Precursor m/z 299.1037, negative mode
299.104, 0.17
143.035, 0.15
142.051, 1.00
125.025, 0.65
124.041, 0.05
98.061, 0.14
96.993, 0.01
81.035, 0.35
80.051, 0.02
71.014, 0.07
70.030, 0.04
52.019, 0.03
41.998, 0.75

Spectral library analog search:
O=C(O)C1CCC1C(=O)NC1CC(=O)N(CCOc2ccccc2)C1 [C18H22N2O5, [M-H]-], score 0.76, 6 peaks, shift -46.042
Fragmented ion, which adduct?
[M-H]-
Which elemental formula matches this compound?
C16H16N2O4
Calc. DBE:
10
Groups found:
carboxylic acid; amide; benzene ring; pyridine
What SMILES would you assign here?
O=C(O)C1CCC1C(=O)NCc1c[nH]c(=O)c2ccccc12
Instrument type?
Orbitrap ID-X, MSn scans merged into one pseudo-MS2
Which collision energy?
NCE 15/20/40/60 merged
